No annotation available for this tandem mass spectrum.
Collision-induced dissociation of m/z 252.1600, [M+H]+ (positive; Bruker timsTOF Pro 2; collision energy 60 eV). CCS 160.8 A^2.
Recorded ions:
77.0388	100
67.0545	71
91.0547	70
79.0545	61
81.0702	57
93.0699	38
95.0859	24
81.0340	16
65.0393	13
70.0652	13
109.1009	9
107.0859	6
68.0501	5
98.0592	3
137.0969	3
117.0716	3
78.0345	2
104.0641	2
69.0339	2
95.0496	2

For [M+H]+ the neutral molecule weighs 252.1600 - 1.0073 = 251.1527.
Accurate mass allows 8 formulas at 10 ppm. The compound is C14H21NO3 (+2.3 ppm, 5 rings plus double bonds).
Proposed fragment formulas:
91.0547 C7H7+, loss of C7H15NO3
81.0702 C6H9+, loss of C8H13NO3
79.0545 C6H7+, loss of C8H15NO3
77.0388 C6H5+, loss of C8H17NO3
67.0545 C5H7+, loss of C9H15NO3
Suggested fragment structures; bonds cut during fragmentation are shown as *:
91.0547 *C=C1CCC(*)CC1
Note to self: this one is CC1CCC(=CC(=O)N2CCC(C(=O)O)C2)CC1, C14H21NO3.
